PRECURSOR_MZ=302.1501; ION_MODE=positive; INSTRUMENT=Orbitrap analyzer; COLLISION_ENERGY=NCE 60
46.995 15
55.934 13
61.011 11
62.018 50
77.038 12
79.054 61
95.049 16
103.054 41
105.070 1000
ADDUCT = [M+H]+
NEUTRAL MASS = 301.1426
FORMULA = C16H19N3O3
FRAGMENTS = 105.070 C8H9+; 103.054 C8H7+; 79.054 C6H7+
RDBE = 9
SMILES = n1c(NC(=O)CCCC(=O)O)ccn1Cc1ccccc1C
